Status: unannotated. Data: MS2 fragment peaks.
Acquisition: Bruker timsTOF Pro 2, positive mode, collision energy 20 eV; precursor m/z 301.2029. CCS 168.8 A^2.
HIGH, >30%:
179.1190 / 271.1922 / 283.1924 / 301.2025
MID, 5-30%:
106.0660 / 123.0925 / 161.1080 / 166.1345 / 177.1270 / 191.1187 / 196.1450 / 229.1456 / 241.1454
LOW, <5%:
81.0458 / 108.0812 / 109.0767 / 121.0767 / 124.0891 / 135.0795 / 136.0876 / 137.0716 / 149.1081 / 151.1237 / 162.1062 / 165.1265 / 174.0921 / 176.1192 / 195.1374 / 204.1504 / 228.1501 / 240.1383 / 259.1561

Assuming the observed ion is [M+H]+, M is 301.2029 - 1.0073 = 300.1956 Da.
Within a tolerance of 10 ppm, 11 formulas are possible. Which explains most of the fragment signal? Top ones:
C14H25FN4O2 -1.8 ppm, 39%
C17H24N4O +2.0 ppm, 99%
C16H28O5 +6.5 ppm, 50%
C14H28N4OS -9.2 ppm, 39%
m/z 179.1190 -> C10H15N2O+ (from C17H24N4O); no match within C16H28O5.
Formula C17H24N4O matches the most product ion signal (+2.0 ppm, 8 rings plus double bonds).
The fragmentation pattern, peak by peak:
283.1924 C17H23N4+, loss of water (H2O)
271.1922 C16H23N4+, loss of formaldehyde (CH2O)
241.1454 C14H17N4+, loss of C3H8O
229.1456 C13H17N4+, loss of C4H8O
191.1187 C11H15N2O+, loss of C6H10N2
179.1190 C10H15N2O+, loss of C7H10N2
161.1080 C10H13N2+, loss of C7H12N2O
123.0925 C7H11N2+, loss of C10H14N2O
106.0660 C7H8N+, loss of C10H17N3O
Identified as (2S,3S)-2-[1-(propan-2-yl)-1H-pyrazol-5-yl]-N-[1-(pyridin-2-yl)ethyl]oxolan-3-amine (C17H24N4O); SMILES: CC(NC1CCOC1c1ccnn1C(C)C)c1ccccn1
Similar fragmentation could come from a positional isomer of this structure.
